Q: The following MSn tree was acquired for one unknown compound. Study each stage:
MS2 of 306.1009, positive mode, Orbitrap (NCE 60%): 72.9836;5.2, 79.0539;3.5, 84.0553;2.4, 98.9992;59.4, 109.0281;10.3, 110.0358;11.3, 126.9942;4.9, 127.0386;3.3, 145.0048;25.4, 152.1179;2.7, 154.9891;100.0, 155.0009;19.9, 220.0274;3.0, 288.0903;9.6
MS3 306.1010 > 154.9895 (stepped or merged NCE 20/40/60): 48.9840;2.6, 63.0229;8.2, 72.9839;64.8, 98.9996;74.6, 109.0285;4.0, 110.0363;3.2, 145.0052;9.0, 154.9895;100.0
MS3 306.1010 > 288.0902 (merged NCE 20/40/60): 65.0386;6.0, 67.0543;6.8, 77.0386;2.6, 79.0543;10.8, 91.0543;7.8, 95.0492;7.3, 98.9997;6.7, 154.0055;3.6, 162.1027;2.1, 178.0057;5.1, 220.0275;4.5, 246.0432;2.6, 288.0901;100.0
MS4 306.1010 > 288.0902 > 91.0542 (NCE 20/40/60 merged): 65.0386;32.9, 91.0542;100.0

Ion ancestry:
C15H17ClN3O2+ -(C8H13N3)-> C7H4ClO2+
C15H17ClN3O2+ -(H2O)-> C15H15ClN3O+
- Which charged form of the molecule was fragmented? [M+H]+
- Provide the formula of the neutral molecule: C15H16ClN3O2
- Candidate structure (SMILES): O=C(Nc1cc(C2CCCC2)[nH]n1)c1cc(O)ccc1Cl
